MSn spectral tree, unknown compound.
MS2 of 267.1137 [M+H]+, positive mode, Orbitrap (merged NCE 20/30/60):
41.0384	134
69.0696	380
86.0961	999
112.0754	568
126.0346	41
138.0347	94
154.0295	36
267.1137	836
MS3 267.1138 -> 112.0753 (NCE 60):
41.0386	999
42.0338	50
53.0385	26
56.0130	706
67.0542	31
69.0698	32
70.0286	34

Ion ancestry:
C13H16FN2O3+ -(C7H6FNO2)-> C6H10NO+
Question: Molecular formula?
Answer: C13H15FN2O3
Question: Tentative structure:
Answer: N1(C(=O)Nc2ccc(C(=O)O)cc2F)CCCCC1
